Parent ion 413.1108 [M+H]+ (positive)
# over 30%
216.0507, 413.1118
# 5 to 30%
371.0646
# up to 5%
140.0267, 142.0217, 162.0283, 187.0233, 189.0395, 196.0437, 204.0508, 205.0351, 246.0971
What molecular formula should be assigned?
C17H16ClF3N6O
Main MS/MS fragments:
371.0646 C14H11ClF3N6O+
Identify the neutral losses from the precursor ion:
C3H6 (propene) to 371.0646
Please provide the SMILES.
CCCN(CC(=O)Nc1ccc(Cl)cc1)c1cc(C(F)(F)F)nc2ncnn12
MS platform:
Bruker timsTOF Pro 2
CE:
20/40/60 eV combined
CCS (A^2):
196.9
